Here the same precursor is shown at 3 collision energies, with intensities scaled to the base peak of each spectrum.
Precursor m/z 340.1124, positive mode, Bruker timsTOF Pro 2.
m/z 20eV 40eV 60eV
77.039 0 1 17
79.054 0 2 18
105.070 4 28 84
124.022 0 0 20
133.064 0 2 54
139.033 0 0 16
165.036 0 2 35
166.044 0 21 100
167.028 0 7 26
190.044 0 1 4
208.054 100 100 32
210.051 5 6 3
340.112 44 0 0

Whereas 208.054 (C9H10N3OS+) is the most intense fragment under gentle conditions, 166.044 (C7H8N3S+) prevails under harsh ones.
- How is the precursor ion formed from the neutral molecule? [M+H]+
- Major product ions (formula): 208.054 C9H10N3OS+, 166.044 C7H8N3S+, 133.064 C9H9O+, 105.070 C8H9+, 79.054 C6H7+, 77.039 C6H5+
- MolecularFormula: C18H17N3O2S
- Structure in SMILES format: CC(=O)Nc1ccc2nc(NC(=O)Cc3ccc(C)cc3)sc2c1
